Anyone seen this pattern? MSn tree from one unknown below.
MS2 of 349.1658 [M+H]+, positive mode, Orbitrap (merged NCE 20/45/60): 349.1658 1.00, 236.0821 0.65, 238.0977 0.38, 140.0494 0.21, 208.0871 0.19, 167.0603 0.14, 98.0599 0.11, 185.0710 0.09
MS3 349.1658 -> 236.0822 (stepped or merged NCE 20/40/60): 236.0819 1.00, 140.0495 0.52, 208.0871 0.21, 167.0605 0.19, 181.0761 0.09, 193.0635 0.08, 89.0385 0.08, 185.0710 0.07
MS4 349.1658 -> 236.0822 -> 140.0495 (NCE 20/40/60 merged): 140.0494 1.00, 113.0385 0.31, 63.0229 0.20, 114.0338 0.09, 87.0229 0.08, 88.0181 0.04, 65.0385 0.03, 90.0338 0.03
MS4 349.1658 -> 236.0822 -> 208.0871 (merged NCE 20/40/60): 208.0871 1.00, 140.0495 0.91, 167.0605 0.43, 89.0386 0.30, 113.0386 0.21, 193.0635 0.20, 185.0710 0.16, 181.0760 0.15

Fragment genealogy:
C20H21N4O2+ -(C6H11NO)-> C14H10N3O+ -(CO)-> C13H10N3+
- Assigned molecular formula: C20H20N4O2
- Structure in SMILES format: Cc1nn(-c2ccccc2)c2ncc(C(=O)N3CCOCC34CC4)cc12
